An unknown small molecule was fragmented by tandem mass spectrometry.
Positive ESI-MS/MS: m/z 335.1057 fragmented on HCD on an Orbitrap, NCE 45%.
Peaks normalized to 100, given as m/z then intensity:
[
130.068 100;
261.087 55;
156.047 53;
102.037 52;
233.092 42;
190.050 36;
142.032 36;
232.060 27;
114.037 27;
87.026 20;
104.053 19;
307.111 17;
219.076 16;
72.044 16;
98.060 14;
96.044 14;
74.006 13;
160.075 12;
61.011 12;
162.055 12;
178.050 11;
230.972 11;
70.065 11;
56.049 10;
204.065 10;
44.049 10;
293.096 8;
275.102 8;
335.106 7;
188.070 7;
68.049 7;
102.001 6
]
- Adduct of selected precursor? [M+H]+
- Give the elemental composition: C16H18N2O4S
- Note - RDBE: 9
- Top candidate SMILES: COC(=O)c1ccc(N2C(=O)CC(N3CCSCC3)C2=O)cc1
- Which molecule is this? methyl 4-(2,5-dioxo-3-thiomorpholin-4-ylpyrrolidin-1-yl)benzoate
